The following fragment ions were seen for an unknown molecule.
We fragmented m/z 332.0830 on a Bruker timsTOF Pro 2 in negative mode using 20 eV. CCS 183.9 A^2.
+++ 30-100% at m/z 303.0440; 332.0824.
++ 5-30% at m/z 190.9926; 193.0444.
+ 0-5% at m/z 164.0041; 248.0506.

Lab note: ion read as [M-H]-, so M = 332.0830 + 1.0073 = 333.0903 Da.
formula_candidates=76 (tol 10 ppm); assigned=C14H15N5O3S; error=+2.1 ppm; rdbe=10
Taking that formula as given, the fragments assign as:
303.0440 C12H9N5O3S-, loss of C2H5
193.0444 C9H9N2OS-, loss of C5H5N3O2
190.9926 C8H3N2O2S-, loss of C6H11N3O
Result: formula C14H15N5O3S, SMILES CCOc1ccc2nc(NC(=O)Cn3ncn(C)c3=O)sc2c1
